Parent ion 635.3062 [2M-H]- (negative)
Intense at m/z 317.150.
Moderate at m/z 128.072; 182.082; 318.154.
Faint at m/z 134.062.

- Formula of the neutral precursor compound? C17H22N2O4
- Deduced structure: Cc1ccccc1C(=O)NCCC(=O)N1CCC(C(=O)O)CC1
- Instrument: Bruker timsTOF Pro 2
- CE: 40 eV
- Collision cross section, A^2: 249.4
